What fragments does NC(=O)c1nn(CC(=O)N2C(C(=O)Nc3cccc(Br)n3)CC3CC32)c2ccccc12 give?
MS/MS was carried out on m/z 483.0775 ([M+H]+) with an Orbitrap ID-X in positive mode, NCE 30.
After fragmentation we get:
ProductMz | height | assignment
:-: | :-: | :-:
82.065 | 0.04 | C5H8N+
94.065 | 0.03 | C6H8N+
159.055 | 0.06 | C9H7N2O+
174.066 | 0.08 | C9H8N3O+
266.093 | 1.00 | C15H12N3O2+
283.120 | 0.18 | C15H15N4O2+
284.104 | 0.29 | 
292.009 | 0.04 | C12H11BrN3O+
